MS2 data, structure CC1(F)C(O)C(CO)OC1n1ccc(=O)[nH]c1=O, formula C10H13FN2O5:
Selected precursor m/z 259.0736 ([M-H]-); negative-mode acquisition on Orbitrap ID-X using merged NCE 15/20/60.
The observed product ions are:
strong (>30%): 239.067 196.061 41.998
medium (5-30%): 108.045 216.067 96.045
weak (<5%): 59.013 106.029 111.020 44.998 80.050 78.035
